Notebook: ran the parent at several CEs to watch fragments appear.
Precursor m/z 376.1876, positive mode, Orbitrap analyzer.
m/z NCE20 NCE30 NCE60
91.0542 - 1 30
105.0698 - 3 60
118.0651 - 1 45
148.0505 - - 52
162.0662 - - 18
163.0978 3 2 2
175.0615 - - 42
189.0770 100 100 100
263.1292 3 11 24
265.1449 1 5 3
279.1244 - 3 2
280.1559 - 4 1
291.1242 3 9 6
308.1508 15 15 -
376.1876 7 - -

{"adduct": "[M+H]+", "fragments": "308.1508 C17H18N5O+, 189.0770 C9H9N4O+, 175.0615 C8H7N4O+, 118.0651 C8H8N+, 105.0698 C8H9+, 91.0542 C7H7+", "formula": "C20H21N7O", "name": "1,1'-dimethyl-N-({3-[(1H-pyrazol-1-yl)methyl]phenyl}methyl)-1H,1'H-[3,4'-bipyrazole]-4-carboxamide", "smiles": "Cn1cc(-c2nn(C)cc2C(=O)NCc2cccc(Cn3cccn3)c2)cn1"}
